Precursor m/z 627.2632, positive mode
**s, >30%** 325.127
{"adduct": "[2M+Na]+", "neutral_mass": "302.1379", "formula": "C15H18N4O3", "fragments": "325.127 C15H18N4NaO3+", "instrument": "Bruker timsTOF Pro 2", "collision_energy": "stepped 20/40/60 eV", "ccs": "254.8"}
